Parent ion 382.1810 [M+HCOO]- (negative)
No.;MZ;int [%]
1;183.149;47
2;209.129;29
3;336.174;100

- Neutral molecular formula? C17H27N3O2S
- What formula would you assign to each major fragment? 336.174 C17H26N3O2S-, 209.129 C11H17N2O2-, 183.149 C10H19N2O-
- double_bond_equivalents: 6
- Structure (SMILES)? C(=O)(Cc1csc(CC)n1)NC1(C(=O)NCCC)CCCCC1
- MS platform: Bruker timsTOF Pro 2
- Energy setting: stepped 20/40/60 eV
- Collision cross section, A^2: 191.6
